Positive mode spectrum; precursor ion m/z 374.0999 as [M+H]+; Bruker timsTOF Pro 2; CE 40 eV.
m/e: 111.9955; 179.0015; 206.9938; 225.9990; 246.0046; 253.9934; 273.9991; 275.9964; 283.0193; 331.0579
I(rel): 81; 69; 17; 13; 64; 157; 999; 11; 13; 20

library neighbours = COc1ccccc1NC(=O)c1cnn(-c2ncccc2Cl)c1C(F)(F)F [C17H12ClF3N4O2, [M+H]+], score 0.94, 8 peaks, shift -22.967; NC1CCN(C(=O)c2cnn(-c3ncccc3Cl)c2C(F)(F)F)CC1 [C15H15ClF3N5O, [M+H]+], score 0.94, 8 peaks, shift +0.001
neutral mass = 373.0917
formula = C15H15ClF3N5O
rdbe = 9
smiles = n1cc(C(=O)N2CCCNCC2)c(C(F)(F)F)n1-c1ncccc1Cl
